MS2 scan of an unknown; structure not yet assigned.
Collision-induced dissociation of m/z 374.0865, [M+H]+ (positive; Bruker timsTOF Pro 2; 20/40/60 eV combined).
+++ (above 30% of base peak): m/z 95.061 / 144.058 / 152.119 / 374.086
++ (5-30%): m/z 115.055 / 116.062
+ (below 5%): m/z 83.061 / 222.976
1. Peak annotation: 152.119 C8H14N3+; 144.058 C8H6N3+; 116.062 C9H8+; 115.055 C9H7+; 95.061 C5H7N2+
2. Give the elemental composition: C18H20BrN3O
3. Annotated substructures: amide; benzene ring; imidazole; aryl bromide
4. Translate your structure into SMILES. Cn1ccnc1CN(C(=O)C1CC1c1cccc(Br)c1)C1CC1
